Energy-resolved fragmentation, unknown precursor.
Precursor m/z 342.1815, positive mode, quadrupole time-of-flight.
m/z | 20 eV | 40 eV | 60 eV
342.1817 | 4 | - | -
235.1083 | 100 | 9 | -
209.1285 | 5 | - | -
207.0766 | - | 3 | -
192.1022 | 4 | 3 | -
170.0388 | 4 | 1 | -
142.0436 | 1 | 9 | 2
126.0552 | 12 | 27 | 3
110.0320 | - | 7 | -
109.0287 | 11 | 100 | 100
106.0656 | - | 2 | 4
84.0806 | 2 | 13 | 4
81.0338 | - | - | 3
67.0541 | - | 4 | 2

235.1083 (C12H15N2O3+) dominates at low energy and 109.0287 (C6H5O2+) at high energy.
ADDUCT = [M+H]+
FRAGMENTS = 235.1083 C12H15N2O3+; 126.0552 C6H8NO2+; 109.0287 C6H5O2+; 84.0806 C5H10N+
FORMULA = C19H23N3O3
SMILES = Cc1ccc(NC(=O)N2CCC(NC(=O)c3occc3C)CC2)cc1
